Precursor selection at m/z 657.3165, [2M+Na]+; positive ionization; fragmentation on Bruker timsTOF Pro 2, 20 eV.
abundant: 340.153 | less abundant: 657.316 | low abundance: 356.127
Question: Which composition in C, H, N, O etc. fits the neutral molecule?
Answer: C18H23NO4
Question: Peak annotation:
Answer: 340.153 C18H23NNaO4+
